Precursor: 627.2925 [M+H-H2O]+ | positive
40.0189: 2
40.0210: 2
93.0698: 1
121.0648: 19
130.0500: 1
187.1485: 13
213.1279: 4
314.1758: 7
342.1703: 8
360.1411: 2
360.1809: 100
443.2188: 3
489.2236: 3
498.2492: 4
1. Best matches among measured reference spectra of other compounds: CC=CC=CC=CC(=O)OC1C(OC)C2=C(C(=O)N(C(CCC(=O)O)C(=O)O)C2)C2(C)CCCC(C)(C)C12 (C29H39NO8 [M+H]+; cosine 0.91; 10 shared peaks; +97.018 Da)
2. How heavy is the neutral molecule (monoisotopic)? 644.2945
3. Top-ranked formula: C33H44N2O11
4. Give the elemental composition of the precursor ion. C33H43N2O10+
5. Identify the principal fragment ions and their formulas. 360.1809 C20H26NO5+, 187.1485 C14H19+, 121.0648 C8H9O+
6. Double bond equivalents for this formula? 13
7. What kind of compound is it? Organic acids and derivatives > Carboxylic acids and derivatives > Pentacarboxylic acids and derivatives
8. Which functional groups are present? carboxylic acid; ester; lactam; secondary amine
9. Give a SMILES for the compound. CC=CC=CC=CC(=O)OC1C(NC(CCC(=O)O)C(=O)O)C2=C(C(=O)N(C(CCC(=O)O)C(=O)O)C2)C2(C)CCCC(C)(C)C12
10. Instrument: Orbitrap ID-X
11. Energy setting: NCE 20%
